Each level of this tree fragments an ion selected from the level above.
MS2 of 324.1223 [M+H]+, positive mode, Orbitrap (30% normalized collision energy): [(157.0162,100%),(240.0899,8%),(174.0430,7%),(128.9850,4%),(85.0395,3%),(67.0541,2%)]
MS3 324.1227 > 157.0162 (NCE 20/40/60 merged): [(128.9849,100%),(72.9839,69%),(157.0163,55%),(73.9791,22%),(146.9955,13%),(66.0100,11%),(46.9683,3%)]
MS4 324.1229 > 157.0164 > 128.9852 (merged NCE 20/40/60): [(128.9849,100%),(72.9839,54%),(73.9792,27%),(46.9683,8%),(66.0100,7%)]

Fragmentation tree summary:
C14H19ClN5O2+ -(C8H13N3O)-> C6H6ClN2O+ -(C2H4)-> C4H2ClN2O+
Write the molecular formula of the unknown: C14H18ClN5O2
Please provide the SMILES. CCn1ncc(Cl)c1C(=O)NC1CCCC1Oc1cn[nH]c1
